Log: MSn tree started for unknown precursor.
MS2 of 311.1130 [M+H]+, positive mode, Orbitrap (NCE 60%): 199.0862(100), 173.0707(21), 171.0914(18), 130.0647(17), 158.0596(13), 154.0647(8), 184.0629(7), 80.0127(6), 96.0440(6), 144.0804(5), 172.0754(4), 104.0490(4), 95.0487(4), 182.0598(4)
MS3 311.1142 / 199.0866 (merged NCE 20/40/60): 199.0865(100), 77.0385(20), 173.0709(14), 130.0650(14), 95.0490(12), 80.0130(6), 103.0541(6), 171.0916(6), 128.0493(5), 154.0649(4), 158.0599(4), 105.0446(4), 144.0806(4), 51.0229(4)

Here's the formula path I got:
C16H15N4O3+, minus C4H4N2O2 gives C12H11N2O+
formula: C16H14N4O3
smiles: CC(C(=O)Nc1ccon1)n1nc(-c2ccccc2)ccc1=O
